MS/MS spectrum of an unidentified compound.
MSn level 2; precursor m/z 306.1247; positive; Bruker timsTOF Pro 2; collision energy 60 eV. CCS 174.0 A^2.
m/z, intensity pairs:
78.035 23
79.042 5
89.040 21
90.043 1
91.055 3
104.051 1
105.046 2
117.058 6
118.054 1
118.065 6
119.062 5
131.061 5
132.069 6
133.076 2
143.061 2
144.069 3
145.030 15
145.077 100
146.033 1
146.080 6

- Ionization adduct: [M+H]+
- What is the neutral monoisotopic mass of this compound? 305.1164
- Predicted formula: C18H15N3O2
- Give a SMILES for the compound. O=C(NCCc1cn2ccccc2n1)c1cc2ccccc2o1
